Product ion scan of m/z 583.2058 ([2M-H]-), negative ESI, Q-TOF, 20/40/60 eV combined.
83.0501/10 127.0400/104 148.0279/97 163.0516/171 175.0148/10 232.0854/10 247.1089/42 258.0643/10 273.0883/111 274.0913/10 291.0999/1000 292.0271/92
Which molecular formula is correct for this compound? C14H16N2O5. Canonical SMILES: Cn1c(=O)oc2cc(NC(=O)CC(C)(C)C(=O)O)ccc21.
